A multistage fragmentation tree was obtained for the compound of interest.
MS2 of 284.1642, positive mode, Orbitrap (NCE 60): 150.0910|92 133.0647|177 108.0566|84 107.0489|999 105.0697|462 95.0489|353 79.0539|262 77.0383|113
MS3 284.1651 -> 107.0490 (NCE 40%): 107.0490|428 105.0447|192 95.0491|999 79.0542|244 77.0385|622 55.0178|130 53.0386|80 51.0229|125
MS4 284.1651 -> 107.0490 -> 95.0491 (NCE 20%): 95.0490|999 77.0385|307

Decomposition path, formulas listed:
C18H22NO2+ -(C11H15NO)-> C7H7O+ -(C)-> C6H7O+
1. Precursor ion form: [M+H-H2O]+
2. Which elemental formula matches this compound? C18H23NO3
3. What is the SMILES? CC(COc1ccccc1)NC(C)C(O)c1ccc(O)cc1
4. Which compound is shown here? isoxsuprine
